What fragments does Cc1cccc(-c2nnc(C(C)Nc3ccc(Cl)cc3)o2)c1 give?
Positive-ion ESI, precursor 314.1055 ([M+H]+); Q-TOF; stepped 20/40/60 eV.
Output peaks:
mzs = np.array([91.0544, 104.0497, 118.0655, 119.0495, 119.0728, 154.0421, 161.0714])
intensities = np.array([22, 3, 40, 45, 21, 100, 91])
ion = ["C7H7+", "C7H6N+", "C8H8N+", "", "C8H9N+", "C8H9ClN+", "C9H9N2O+"]
CCS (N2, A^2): 175.4
